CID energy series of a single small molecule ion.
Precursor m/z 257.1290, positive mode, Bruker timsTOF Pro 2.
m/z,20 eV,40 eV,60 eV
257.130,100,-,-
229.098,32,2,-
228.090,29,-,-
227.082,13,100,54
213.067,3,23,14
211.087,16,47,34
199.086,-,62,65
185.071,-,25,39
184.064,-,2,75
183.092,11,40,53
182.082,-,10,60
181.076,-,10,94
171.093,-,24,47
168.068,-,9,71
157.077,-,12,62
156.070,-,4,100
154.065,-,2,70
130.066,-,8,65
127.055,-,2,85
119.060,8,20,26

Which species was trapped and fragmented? [M+H]+
Main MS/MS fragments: 229.098 C13H13N2O2+, 228.090 C13H12N2O2+, 227.082 C13H11N2O2+, 213.067 C12H9N2O2+, 211.087 C13H11N2O+, 199.086 C12H11N2O+, 185.071 C11H9N2O+, 184.064 C11H8N2O+
Determine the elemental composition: C15H16N2O2
Any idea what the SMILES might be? CCOc1cc(C=C(C)c2cnccn2)ccc1O
